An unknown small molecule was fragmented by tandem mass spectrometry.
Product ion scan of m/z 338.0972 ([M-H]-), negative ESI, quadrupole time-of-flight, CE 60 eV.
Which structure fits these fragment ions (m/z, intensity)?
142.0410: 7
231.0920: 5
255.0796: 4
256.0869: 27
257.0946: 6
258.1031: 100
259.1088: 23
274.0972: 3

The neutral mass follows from [M-H]- as 338.0972 + 1.0073 = 339.1045 Da.
72 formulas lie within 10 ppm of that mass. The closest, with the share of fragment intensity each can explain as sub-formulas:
C13H20F2NO5P -0.7 ppm, 100%
C18H17N3O2S +1.0 ppm, 100%
C14H20ClF2NO4 -1.2 ppm, 100%
C15H18FN3O3S -2.4 ppm, 100%
Fragment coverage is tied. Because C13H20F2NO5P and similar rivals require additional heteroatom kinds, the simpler C18H17N3O2S is chosen (+1.0 ppm; RDBE 12).
Consistent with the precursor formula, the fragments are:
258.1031 C17H12N3-, loss of CH4O2S
231.0920 C16H11N2-, loss of C2H5NO2S
142.0410 C8H4N3-, loss of C10H12O2S
Fragment-to-structure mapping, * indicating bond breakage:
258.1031 *c1ccc2ncnc(Nc3ccc4c(c3)CCC4)c2c1
142.0410 *Nc1ncnc2ccc(*)cc12
What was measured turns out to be CS(=O)(=O)c1ccc2ncnc(Nc3ccc4c(c3)CCC4)c2c1, i.e. C18H17N3O2S.
